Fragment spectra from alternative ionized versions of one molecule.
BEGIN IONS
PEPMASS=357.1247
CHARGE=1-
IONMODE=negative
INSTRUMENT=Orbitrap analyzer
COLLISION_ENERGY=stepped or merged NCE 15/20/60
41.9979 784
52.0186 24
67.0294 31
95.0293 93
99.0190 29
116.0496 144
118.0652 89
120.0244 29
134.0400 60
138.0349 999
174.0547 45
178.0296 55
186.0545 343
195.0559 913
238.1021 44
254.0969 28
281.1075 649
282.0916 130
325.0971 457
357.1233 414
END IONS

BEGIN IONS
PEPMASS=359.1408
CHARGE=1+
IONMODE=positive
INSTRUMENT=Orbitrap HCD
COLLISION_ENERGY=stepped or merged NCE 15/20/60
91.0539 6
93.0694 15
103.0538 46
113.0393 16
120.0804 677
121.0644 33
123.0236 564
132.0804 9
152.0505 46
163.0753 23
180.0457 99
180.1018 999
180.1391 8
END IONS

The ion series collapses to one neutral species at 358.1320 from 357.1247 as [M-H]-; 358.1335 from 359.1408 as [M+H]+.
FORMULA: C19H19FN2O4
FRAGMENTS: from the [M+H]+ precursor, 180.1018 C10H14NO2+; 180.0457 C9H7FNO2+; 152.0505 C8H7FNO+; 123.0236 C7H4FO+; 120.0804 C8H10N+
SMILES: COC(=O)C(Cc1ccccc1)NC(=O)CNC(=O)c1ccc(F)cc1
